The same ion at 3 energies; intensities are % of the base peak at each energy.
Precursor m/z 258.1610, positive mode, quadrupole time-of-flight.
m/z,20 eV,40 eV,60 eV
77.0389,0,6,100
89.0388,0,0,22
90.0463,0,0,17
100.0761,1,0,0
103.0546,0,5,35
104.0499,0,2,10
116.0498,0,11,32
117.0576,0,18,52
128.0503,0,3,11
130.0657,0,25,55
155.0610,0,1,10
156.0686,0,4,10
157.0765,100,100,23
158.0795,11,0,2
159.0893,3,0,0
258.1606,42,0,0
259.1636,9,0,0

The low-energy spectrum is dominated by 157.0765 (C10H9N2+), the high-energy spectrum by 77.0389 (C6H5+).
Anyone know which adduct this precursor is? [M+H]+
Fragment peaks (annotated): 157.0765 C10H9N2+, 156.0686 C10H8N2+, 155.0610 C10H7N2+, 128.0503 C9H6N+, 77.0389 C6H5+
Provide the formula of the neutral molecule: C15H19N3O
In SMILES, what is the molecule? COC1CCN(Cc2ccn(-c3ccccc3)n2)C1
